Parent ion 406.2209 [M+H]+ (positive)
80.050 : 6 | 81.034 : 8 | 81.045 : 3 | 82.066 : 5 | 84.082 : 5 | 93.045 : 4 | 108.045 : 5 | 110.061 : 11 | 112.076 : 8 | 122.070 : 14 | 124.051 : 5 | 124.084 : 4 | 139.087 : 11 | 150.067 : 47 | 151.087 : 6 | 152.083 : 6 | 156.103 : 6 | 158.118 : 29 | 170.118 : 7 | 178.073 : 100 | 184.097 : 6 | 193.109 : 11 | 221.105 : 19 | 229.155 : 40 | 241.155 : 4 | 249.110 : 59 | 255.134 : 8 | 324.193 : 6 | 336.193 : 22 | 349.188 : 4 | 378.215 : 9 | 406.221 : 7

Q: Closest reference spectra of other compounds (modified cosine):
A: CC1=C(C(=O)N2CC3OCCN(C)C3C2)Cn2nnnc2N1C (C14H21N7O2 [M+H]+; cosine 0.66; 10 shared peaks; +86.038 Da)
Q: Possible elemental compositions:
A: C13H30F3N7O2S (+0.6 ppm), C17H32ClN5O4 (-1.6 ppm), C18H27N7O4 (+2.9 ppm), C15H31ClF3N5O2 (+4.4 ppm); 68 CHNOPSFCl formulas within 10 ppm
Q: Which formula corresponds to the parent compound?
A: C18H27N7O4
Q: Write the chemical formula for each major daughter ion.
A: 249.110 C10H13N6O2+, 178.073 C7H8N5O+, 150.067 C7H8N3O+
Q: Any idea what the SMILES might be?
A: CCOC(=O)C1CCN(C(=O)CN(C)C(=O)C2=C(C)N(C)c3nnnn3C2)CC1
Q: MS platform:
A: Bruker timsTOF Pro 2
Q: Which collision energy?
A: 20/40/60 eV combined
Q: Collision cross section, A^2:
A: 186.6
